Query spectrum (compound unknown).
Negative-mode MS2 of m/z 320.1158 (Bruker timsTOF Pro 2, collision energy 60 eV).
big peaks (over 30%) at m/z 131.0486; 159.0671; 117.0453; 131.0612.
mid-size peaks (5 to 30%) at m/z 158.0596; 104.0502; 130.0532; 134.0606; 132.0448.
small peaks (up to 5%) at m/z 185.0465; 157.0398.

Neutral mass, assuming [M-H]-: 320.1158 + 1.0073 = 321.1231 Da.
Elemental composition C17H15N5O2 (+1.6 ppm, RDBE 13), picked from 47 formulas within 10 ppm.
Subformula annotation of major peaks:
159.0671 C8H7N4-, loss of C9H7NO2
131.0612 C8H7N2-, loss of C9H7N3O2
130.0532 C8H6N2-, loss of C9H8N3O2
117.0453 C7H5N2-, loss of C10H9N3O2
104.0502 C7H6N-, loss of C10H8N4O2
Which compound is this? 2-oxo-N-[4-(4H-1,2,4-triazol-3-yl)phenyl]-1H,2H,5H,6H,7H-cyclopenta[b]pyridine-3-carboxamide, C17H15N5O2, SMILES O=C(Nc1ccc(-c2nnc[nH]2)cc1)c1cc2c([nH]c1=O)CCC2.
